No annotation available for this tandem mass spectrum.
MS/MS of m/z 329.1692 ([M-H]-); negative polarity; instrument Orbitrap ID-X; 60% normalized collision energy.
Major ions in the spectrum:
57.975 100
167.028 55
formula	C19H26N2OS
smiles	CCCCCc1c(C)[nH]c(SCc2cc(C)ccc2C)nc1=O
